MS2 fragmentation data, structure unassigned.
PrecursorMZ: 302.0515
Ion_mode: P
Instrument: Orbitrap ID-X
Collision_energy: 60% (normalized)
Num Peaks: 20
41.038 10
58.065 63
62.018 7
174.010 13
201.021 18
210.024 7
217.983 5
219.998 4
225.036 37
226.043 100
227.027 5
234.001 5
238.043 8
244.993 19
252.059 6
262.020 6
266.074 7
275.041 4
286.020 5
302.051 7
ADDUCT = [M+H]+
FORMULA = C15H12ClN3S
SMILES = Clc1ccccc1-c1csc2ncnc(NC3CC3)c12
